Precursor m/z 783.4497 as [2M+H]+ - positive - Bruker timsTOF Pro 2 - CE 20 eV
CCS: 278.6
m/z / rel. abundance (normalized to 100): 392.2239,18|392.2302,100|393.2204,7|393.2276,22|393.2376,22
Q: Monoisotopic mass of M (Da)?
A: 391.2220
Q: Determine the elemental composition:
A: C19H29N5O4
